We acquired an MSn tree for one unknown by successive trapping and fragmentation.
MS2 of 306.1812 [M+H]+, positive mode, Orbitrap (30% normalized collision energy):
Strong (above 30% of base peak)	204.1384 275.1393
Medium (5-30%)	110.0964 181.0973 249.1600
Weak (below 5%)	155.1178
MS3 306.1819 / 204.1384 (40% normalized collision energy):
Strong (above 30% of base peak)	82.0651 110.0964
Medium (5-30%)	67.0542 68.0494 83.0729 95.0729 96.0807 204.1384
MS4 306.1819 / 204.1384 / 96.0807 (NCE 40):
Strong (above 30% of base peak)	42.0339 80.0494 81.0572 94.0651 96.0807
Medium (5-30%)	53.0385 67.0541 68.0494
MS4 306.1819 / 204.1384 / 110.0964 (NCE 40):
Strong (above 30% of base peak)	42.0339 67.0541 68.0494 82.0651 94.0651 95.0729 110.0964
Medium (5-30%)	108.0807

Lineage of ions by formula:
C16H24N3O3+, minus C3H6N2O2 gives C13H18NO+, minus C7H8O gives C6H10N+
C16H24N3O3+, minus C3H6N2O2 gives C13H18NO+, minus C6H6O gives C7H12N+
Formula: C16H23N3O3
Smiles: c1cccc(OCC2CCN(CC(=O)NC(=O)NC)CC2)c1
